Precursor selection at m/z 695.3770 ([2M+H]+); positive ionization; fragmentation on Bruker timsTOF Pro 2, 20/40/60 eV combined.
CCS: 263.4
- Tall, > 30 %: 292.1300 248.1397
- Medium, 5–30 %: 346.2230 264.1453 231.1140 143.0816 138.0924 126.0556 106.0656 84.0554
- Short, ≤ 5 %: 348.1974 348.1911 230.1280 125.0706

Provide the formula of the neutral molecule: C18H25N3O4
Which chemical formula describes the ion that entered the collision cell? C36H51N6O8+
Best-matching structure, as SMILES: CC(C)(C)OC(=O)NCCNC(=O)C1CC(=O)N(c2ccccc2)C1
